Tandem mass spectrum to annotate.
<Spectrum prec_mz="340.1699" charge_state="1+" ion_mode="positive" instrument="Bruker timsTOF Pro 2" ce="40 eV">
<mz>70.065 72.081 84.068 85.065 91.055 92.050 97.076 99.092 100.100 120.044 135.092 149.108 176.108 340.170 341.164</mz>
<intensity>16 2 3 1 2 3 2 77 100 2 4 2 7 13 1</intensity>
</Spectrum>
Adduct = [M+H]+
Formula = C16H25N3O3S
Groups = amide, tertiary amine, sulfonamide, benzene ring, piperazine
Name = 3-methyl-N-{3-[(4-methylpiperazin-1-yl)sulfonyl]phenyl}butanamide
Smiles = CC(C)CC(=O)Nc1cccc(S(=O)(=O)N2CCN(C)CC2)c1
